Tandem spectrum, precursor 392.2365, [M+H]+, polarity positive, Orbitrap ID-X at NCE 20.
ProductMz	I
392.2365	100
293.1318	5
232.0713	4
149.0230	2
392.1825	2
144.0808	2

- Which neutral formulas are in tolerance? C21H33N3O2S (-0.3 ppm), C11H31F2N9O2S (+0.7 ppm), C19H35FNO4P (+1.2 ppm), C29H29N (-2.0 ppm), C14H30FN9OS (+3.6 ppm); 23 CHNOPSFCl formulas within 5 ppm
- Molecular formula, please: C21H33N3O2S
- What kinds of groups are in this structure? amide; tertiary amine; piperidine; thiophene
- Structure, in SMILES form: CC1CCN(CCCNC(=O)C2CCc3sc(C(=O)N(C)C)cc3C2)CC1
- Give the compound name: N2,N2-DIMETHYL-N5-[3-(4-METHYLPIPERIDIN-1-YL)PROPYL]-4,5,6,7-TETRAHYDRO-1-BENZOTHIOPHENE-2,5-DICARBOXAMIDE
